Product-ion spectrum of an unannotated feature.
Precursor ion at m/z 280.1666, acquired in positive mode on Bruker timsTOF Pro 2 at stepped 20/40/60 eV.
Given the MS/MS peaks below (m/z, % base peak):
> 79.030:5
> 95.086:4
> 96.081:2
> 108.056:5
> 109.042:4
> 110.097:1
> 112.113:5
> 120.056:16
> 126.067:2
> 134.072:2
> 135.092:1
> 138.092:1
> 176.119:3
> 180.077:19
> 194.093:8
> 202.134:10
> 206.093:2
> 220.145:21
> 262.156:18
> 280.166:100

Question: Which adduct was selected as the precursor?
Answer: [M+H]+
Question: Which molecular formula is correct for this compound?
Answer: C14H21N3O3
Question: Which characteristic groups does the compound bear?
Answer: ester, alcohol, methoxy, aniline nitrogen, piperidine, pyrimidine
Question: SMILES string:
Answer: COC(=O)c1cc(C)nc(N2CCC(C(C)O)CC2)n1
